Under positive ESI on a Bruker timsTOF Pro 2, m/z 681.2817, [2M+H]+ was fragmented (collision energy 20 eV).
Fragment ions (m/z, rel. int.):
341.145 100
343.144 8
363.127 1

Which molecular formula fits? C15H21FN4O2S.
